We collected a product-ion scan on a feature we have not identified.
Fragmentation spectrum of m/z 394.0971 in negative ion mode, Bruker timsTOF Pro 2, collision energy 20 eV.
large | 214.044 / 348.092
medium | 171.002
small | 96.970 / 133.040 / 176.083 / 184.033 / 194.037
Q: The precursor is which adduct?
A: [M+HCOO]-
Q: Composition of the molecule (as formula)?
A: C17H17ClFN3O2
Q: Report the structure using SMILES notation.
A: O=C(NCc1cccnc1)N1CCOC(c2ccc(F)c(Cl)c2)C1
